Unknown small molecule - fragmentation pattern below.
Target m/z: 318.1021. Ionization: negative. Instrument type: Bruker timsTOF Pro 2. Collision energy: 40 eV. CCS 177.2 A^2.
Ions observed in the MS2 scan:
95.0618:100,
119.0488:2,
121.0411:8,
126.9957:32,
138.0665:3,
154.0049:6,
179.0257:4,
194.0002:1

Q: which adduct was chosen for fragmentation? [M-H]-. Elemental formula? C16H18ClN3O2. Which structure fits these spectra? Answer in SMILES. Cc1cc(CC(=O)NC2CCCOc3cc(Cl)ccc32)n[nH]1.
